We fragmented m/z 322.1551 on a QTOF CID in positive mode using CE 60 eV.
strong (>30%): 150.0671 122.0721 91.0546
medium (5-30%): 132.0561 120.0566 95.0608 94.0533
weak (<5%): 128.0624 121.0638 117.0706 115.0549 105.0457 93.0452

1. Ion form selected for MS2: [M+H]+
2. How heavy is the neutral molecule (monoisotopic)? 321.1477
3. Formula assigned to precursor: C19H20N3O2+
4. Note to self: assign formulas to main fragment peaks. 150.0671 C7H8N3O+, 122.0721 C6H8N3+, 95.0608 C5H7N2+, 94.0533 C5H6N2+, 91.0546 C7H7+
5. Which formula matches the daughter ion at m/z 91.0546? C7H7+
6. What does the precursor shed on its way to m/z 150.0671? C12H12O
7. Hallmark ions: 91.0546 = benzyl/tropylium
8. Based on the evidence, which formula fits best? C19H19N3O2
9. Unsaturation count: 12
10. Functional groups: amide; lactam; benzene ring; pyridine
11. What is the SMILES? O=C1CN(C(=O)CC2CC(c3ccccc3)C2)c2ccncc2N1
